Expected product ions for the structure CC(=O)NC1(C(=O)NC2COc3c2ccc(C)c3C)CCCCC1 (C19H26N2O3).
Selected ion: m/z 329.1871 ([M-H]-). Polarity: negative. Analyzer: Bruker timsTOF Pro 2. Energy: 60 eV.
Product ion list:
106.042 5
119.050 4
121.066 100
133.063 2
135.082 73
146.060 12
147.081 18
151.088 4
162.092 7
CCS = 187.6
